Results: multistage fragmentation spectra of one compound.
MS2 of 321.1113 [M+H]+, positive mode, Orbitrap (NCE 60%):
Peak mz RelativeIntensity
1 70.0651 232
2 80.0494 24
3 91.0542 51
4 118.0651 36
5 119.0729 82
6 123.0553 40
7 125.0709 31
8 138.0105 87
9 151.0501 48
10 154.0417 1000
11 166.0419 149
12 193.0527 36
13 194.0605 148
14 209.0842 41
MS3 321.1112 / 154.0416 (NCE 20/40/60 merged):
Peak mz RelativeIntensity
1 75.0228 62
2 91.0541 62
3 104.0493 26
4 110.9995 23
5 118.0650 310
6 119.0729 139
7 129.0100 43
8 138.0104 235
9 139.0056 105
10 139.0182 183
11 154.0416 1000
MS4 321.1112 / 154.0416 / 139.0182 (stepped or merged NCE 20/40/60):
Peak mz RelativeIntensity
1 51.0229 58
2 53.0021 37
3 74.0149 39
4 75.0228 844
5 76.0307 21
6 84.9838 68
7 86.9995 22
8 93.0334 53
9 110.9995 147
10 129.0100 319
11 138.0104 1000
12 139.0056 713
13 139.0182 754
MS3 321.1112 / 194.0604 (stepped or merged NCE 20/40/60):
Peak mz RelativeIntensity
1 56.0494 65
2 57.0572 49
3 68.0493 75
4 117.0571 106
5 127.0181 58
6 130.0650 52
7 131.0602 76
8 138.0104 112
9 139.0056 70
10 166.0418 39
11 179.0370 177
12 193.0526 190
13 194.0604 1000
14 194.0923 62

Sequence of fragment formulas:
C15H18ClN4O2+, minus C7H9N3O2 gives C8H9ClN+, minus CH3 gives C7H6ClN+
Predicted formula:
C15H17ClN4O2
Give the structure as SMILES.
O=c1cc(CN2CCN(c3ccc(Cl)cc3)CC2)[nH]c(=O)[nH]1
